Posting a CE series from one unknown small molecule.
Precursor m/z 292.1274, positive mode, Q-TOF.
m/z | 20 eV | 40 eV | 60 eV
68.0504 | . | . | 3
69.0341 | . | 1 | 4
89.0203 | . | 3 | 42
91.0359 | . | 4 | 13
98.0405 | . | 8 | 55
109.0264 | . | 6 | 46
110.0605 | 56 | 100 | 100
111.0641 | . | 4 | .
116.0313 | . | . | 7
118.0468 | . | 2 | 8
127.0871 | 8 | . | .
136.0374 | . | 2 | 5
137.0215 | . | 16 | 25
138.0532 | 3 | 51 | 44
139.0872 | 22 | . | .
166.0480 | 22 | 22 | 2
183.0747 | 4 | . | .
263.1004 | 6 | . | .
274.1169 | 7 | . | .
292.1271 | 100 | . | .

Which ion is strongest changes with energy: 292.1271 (C12H17F3N3O2+) at the low end, 110.0605 (C6H8NO+) at the high end.
Which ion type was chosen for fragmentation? [M+H]+
What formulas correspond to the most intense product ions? 166.0480 C6H7F3NO+; 138.0532 C5H7F3N+; 137.0215 C5H4F3O+; 110.0605 C6H8NO+; 109.0264 C4H4F3+; 98.0405 C5H5FN+; 91.0359 C4H5F2+; 89.0203 C4H3F2+
Proposed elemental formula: C12H16F3N3O2
Proposed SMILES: Cc1nc(CNC(=O)C2CNCC2C(F)(F)F)oc1C
